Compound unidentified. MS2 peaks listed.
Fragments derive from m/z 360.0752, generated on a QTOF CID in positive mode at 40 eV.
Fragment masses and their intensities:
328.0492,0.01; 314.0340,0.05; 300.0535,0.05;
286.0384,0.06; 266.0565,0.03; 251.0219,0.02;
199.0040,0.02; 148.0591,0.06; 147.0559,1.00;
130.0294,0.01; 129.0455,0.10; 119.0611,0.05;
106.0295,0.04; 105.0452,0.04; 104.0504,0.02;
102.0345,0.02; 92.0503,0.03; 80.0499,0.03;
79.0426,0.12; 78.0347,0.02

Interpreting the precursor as [M+H]+ gives M = 360.0752 - 1.0073, i.e. 359.0679 Da.
10 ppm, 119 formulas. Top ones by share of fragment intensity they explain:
C12H11F2N5O6 +0.5 ppm, 100%
C17H14ClN3O4 +1.8 ppm, 100%
C16H14N3O5P +2.3 ppm, 100%
Fragment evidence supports C17H14ClN3O4 and C12H11F2N5O6 equally; accepted formula C17H14ClN3O4 at +1.8 ppm with RDBE 12.
With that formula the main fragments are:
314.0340 C15H9ClN3O3+, loss of C2H6O
300.0535 C15H11ClN3O2+, loss of C2H4O2
286.0384 C14H9ClN3O2+, loss of C3H6O2
147.0559 C8H7N2O+, loss of C9H8ClNO3
129.0455 C8H5N2+, loss of C9H10ClNO4
119.0611 C7H7N2+, loss of C10H8ClNO4
79.0426 C5H5N+, loss of C12H10ClN2O4
Fragments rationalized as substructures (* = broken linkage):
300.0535 *c1cc(NC(=O)c2cc(-c3cccnc3)on2)c(*)cc1Cl
147.0559 *c1cc(-c2cccnc2)on1
79.0426 *c1cccnc1
Assigned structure COc1cc(NC(=O)c2cc(-c3cccnc3)on2)c(OC)cc1Cl; molecular formula C17H14ClN3O4.
